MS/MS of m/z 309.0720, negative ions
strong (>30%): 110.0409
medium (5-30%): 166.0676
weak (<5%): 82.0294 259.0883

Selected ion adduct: [M-H]-
Empirical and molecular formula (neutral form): C14H15FN2O3S
functional_groups: amide, benzene ring, aryl fluoride
Write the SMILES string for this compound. Cc1cc(CS(=O)C(C)C(=O)Nc2ccccc2F)no1
Instrument: Bruker timsTOF Pro 2
CE: 20 eV
CCS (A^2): 168.3
